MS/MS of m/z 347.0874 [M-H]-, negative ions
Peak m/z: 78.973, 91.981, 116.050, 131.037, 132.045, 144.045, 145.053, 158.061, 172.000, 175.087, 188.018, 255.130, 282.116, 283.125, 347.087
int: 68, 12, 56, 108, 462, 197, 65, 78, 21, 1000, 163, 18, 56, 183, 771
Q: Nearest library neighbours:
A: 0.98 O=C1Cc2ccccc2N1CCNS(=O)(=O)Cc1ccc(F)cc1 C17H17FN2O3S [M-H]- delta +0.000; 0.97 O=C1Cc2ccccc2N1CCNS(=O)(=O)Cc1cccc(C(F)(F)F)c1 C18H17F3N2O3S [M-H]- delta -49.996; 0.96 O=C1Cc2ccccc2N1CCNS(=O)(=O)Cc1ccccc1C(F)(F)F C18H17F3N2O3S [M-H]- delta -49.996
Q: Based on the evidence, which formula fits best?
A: C17H17FN2O3S
Q: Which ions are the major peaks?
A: 188.018 C7H7FNO2S-, 175.087 C10H11N2O-, 144.045 C9H6NO-, 132.045 C8H6NO-, 131.037 C8H5NO-
Q: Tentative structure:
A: O=C1Cc2ccccc2N1CCNS(=O)(=O)Cc1cccc(F)c1
Q: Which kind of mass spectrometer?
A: Bruker timsTOF Pro 2
Q: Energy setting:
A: stepped 20/40/60 eV
Q: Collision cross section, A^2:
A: 169.9
